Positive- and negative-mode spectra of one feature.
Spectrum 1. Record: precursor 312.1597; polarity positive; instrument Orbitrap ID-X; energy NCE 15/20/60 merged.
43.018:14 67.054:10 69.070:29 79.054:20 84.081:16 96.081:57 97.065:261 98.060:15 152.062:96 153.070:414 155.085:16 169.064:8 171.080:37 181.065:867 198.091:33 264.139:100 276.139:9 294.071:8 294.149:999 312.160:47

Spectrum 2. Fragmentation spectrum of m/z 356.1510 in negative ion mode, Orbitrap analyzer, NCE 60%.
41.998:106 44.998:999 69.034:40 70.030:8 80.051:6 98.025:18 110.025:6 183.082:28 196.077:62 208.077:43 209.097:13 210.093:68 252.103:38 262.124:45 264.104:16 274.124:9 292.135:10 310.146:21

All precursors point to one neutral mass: 311.1524 from 312.1597 as [M+H]+, 311.1528 from 356.1510 as [M+HCOO]-.
FORMULA: C19H21NO3
FRAGMENTS: from the [M+HCOO]- precursor, 262.124 C18H16NO-; 210.093 C14H12NO-; 208.077 C14H10NO-; 196.077 C13H10NO-; 41.998 CNO-
SMILES: O=C(NCC1(O)CCOCC1)c1ccc(-c2ccccc2)cc1
